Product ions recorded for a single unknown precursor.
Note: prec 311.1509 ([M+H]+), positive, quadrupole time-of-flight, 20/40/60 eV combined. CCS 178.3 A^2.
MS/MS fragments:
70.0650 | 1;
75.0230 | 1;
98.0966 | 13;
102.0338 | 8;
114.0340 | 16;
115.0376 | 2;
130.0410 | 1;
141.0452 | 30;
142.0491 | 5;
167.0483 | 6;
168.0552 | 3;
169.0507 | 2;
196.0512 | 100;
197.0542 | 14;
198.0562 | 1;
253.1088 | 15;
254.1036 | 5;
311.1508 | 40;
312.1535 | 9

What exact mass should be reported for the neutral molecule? 310.1430. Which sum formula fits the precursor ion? C17H19N4O2+. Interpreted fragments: 254.1036 C15H14N2O2+; 253.1088 C14H13N4O+; 196.0512 C11H6N3O+; 168.0552 C10H6N3+; 141.0452 C9H5N2+; 102.0338 C7H4N+; 98.0966 C6H12N+. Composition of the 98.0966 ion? C6H12N+. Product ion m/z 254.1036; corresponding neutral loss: C2H5N2. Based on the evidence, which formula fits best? C17H18N4O2. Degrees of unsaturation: 11. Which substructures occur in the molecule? amide; nitrile; benzene ring; pyrazole. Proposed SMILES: c1(-n2ccc(C(=O)N3CCCOC(C)C3)n2)cccc(C#N)c1.
